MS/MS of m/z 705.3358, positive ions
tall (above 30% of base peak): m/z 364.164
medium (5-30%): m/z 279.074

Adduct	[2M+Na]+
Formula	C19H23N3O3
Smiles	C(NC(=O)N(C)C1CCC1)c1cccc(C(=O)NCc2ccco2)c1
Instrument	Bruker timsTOF Pro 2
Collision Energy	20/40/60 eV combined
Ccs	258.4
